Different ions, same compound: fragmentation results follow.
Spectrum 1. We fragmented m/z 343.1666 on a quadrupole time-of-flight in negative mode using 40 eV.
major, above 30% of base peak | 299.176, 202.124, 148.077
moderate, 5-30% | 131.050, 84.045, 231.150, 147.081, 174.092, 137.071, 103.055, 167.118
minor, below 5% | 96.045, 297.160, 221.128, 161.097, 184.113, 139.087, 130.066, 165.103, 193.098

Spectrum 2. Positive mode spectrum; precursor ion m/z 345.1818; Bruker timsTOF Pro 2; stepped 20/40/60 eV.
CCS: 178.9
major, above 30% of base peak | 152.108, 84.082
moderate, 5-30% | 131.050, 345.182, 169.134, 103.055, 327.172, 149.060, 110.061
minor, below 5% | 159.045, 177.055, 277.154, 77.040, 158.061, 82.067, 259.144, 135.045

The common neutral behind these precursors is 344.1739 from 343.1666 as [M-H]-; 344.1745 from 345.1818 as [M+H]+.
Proposed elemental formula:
C19H24N2O4
Peak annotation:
from the [M+H]+ precursor, 169.134 C9H17N2O+, 152.108 C9H14NO+, 131.050 C9H7O+, 103.055 C8H7+, 84.082 C5H10N+
Report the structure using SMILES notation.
O=C(CCc1ccccc1C(=O)O)NC1CCN(C(=O)C2CC2)CC1
